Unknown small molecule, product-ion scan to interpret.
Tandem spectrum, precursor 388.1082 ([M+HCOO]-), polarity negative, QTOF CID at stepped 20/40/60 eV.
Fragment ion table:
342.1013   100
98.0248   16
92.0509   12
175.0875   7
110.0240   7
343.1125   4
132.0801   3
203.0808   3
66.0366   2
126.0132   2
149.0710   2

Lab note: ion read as [M+HCOO]-, so M = 388.1082 - 44.9982 = 343.1100 Da.
Entry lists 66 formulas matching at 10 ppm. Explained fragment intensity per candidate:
C16H17N5O2S -0.9 ppm, 100%
C14H11F2N9 -1.6 ppm, 100%
C16H14F5N3 -2.3 ppm, 100%
C18H18ClN3O2 +3.6 ppm, 100%
Peak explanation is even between C18H18ClN3O2 and C14H11F2N9. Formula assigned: C18H18ClN3O2 (+3.6 ppm, RDBE 11).
Fragment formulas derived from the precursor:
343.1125 C18H18ClN3O2-, loss of CHO2
342.1013 C18H17ClN3O2-, loss of formic acid from the adduct (CH2O2)
175.0875 C10H11N2O-, loss of C9H8ClNO3
110.0240 C5H4NO2-, loss of C14H15ClN2O2
98.0248 C4H4NO2-, loss of C15H15ClN2O2
92.0509 C6H6N-, loss of C13H13ClN2O4
Which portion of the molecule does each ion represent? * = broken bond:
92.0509 *Cc1ccncc1
Verdict: O=C(CCc1ccncc1)NC1CCN(c2ccc(Cl)cc2)C1=O (formula C18H18ClN3O2).
